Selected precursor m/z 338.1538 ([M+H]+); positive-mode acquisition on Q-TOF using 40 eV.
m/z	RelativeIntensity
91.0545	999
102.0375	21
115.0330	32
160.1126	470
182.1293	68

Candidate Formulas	C16H20F5NO (+0.1 ppm), C16H23N3O3S (+1.5 ppm), C13H22ClF2N5O (-4.7 ppm); 48 CHNOPSFCl formulas within 10 ppm
Formula	C16H23N3O3S
Fragments	182.1293 C9H16N3O+; 91.0545 C7H7+
Smiles	O=C(C1CCCN1S(=O)(=O)Cc1ccccc1)N1CCNCC1
